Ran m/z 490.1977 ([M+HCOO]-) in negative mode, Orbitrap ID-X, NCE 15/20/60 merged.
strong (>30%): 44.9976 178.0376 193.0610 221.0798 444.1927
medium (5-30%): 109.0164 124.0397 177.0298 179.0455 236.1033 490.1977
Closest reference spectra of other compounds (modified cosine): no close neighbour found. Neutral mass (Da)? 445.2002. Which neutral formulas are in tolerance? C26H27N3O4 (-1.5 ppm), C17H26F3N9S (+2.5 ppm), C17H35NO10S (+3.0 ppm); 73 CHNOPSFCl formulas within 5 ppm. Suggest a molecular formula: C26H27N3O4. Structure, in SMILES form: COc1cn2c(cc1=O)C(=O)N(CCNC(=O)CC(c1ccccc1)c1ccccc1)CC2.
